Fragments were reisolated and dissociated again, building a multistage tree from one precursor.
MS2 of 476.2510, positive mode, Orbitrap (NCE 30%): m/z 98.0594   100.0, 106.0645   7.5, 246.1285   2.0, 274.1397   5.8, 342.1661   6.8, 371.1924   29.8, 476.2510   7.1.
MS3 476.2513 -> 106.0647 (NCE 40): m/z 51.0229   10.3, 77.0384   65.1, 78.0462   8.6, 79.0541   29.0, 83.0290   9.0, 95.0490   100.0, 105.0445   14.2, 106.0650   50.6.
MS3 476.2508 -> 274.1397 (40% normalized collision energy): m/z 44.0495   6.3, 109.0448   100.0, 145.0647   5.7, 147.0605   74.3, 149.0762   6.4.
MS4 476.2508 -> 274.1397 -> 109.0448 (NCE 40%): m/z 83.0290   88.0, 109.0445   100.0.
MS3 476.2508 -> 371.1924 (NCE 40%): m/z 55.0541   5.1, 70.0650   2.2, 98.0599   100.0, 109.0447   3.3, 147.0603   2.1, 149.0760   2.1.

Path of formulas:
C29H32F2N3O+ -(C22H24F2N2O)-> C7H8N+
C29H32F2N3O+ -(C12H14N2O)-> C17H18F2N+ -(C10H12FN)-> C7H6F+
C29H32F2N3O+ -(C7H7N)-> C22H25F2N2O+
Ion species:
[M+H]+
Molecular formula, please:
C29H31F2N3O
SMILES:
O=C1NCN(c2ccccc2)C12CCN(CCCC(c1ccc(F)cc1)c1ccc(F)cc1)CC2
Assigned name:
Fluspirilene
